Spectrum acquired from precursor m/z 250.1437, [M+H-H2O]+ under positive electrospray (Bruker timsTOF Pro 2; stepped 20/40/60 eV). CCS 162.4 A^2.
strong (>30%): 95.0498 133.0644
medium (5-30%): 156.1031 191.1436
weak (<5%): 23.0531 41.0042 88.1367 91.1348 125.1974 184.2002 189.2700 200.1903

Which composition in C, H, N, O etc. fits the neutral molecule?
C14H21NO4
Resolved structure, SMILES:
O=C(C=C1CCC1)NCC(C(=O)O)C1CCOCC1
